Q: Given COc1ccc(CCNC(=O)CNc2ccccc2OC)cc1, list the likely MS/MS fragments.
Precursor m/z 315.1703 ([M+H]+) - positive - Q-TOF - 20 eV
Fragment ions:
tall (>30%): 136.0764 [C8H10NO+]
medium (5-30%): 135.0809 [C9H11O+], 152.1078 [C9H14NO+], 315.1713 [C18H23N2O3+]
short (<5%): 121.0528 [C7H7NO+]
